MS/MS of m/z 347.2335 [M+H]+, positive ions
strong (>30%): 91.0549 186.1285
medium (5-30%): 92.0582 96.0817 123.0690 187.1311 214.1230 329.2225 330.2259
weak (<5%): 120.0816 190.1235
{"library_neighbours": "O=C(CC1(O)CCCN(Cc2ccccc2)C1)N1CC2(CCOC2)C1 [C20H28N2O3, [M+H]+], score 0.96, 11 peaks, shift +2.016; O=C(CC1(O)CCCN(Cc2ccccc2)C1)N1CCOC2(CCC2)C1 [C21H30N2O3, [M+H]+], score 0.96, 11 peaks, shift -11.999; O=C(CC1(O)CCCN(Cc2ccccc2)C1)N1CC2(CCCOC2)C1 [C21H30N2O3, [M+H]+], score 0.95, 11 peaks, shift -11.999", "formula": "C20H30N2O3", "groups": "amide; alcohol; tertiary amine; benzene ring; piperidine", "smiles": "CC(NC(=O)CC1(O)CCCN(Cc2ccccc2)C1)C1CCOC1", "instrument": "Bruker timsTOF Pro 2", "collision_energy": "40 eV", "ccs": "185.3"}
